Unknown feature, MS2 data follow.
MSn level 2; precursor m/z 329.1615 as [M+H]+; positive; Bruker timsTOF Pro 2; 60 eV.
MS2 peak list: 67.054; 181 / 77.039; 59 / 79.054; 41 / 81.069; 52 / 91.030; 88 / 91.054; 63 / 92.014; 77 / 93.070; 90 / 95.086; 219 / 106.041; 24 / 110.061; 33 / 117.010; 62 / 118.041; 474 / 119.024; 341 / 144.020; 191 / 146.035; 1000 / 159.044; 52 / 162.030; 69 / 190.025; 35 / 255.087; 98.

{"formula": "C17H20N4O3", "name": "ethyl 7-{6-azaspiro[3.4]octane-6-carbonyl}pyrazolo[1,5-a]pyrimidine-3-carboxylate", "smiles": "CCOC(=O)c1cnn2c(C(=O)N3CCC4(CCC4)C3)ccnc12"}
